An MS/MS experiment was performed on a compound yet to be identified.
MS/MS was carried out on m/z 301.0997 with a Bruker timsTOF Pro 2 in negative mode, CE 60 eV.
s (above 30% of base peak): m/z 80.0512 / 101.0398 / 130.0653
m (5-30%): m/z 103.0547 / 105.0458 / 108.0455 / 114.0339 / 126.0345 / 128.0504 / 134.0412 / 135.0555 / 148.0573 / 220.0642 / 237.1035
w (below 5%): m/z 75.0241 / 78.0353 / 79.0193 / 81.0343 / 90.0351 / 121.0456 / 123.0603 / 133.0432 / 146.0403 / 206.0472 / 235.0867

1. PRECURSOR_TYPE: [M-H]-
2. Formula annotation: C16H15FN2O3
3. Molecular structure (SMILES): Cc1[nH]ccc1C(=O)N1CCc2cc(F)c(C(=O)O)cc2C1
